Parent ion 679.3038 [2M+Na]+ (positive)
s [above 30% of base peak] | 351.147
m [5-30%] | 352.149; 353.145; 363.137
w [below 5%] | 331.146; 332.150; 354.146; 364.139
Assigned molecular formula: C14H24N4O3S
Which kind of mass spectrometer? Bruker timsTOF Pro 2
Energy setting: 20/40/60 eV combined
CCS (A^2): 262.6
